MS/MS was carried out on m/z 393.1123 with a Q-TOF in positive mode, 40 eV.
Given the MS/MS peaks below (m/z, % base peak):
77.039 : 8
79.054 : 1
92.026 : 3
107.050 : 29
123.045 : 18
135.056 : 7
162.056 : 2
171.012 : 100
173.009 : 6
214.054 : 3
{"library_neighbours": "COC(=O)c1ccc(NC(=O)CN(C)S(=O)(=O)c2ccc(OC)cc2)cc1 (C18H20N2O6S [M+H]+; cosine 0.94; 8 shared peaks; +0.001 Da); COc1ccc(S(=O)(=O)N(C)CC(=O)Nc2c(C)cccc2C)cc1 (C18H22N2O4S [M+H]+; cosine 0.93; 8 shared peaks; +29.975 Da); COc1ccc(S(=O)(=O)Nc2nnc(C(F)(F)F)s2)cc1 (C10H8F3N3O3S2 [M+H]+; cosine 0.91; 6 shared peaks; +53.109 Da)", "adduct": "[M+H]+", "neutral_mass": "392.1042", "formula": "C18H20N2O6S", "smiles": "COC(=O)c1ccccc1NC(=O)CN(C)S(=O)(=O)c1ccc(OC)cc1"}
